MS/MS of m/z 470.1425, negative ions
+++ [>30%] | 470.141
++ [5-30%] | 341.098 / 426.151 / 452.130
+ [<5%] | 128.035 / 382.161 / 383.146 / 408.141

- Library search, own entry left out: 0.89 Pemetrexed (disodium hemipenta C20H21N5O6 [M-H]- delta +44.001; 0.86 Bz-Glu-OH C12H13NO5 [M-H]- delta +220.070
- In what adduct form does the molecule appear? [M-H]-
- Identify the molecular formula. C20H21N7O7
- Which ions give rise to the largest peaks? 452.130 C20H18N7O6-, 426.151 C19H20N7O5-, 341.098 C15H13N6O4-
- What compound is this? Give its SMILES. Nc1nc(=O)c2c([nH]1)NCC1CN(c3ccc(C(=O)NC(CCC(=O)O)C(=O)O)cc3)C(=O)N21
- Instrument: Orbitrap ID-X
- Collision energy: NCE 20%
